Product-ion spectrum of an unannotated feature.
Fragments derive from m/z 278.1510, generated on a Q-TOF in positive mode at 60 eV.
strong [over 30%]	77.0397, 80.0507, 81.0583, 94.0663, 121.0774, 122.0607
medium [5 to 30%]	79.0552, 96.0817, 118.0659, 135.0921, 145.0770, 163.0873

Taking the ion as [M+H]+, the neutral mass is 278.1510 - 1.0073 = 277.1437 Da.
formula_candidates=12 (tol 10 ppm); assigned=C14H19N3O3; error=+3.9 ppm; rdbe=7
Reading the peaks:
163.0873 C9H11N2O+, loss of C5H9NO2
145.0770 C9H9N2+, loss of C5H11NO3
135.0921 C8H11N2+, loss of C6H9NO3
121.0774 C7H9N2+, loss of C7H11NO3
118.0659 C8H8N+, loss of C6H12N2O3
81.0583 C5H7N+, loss of C9H13N2O3
80.0507 C5H6N+, loss of C9H14N2O3
Pieces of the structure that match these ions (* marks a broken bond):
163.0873 *C(=O)c1cnc(C)nc1C(C)C
135.0921 *c1cnc(C)nc1C(C)C
Spectrum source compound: Cc1ncc(C(=O)NC2CC(C(=O)O)C2)c(C(C)C)n1, C14H19N3O3.
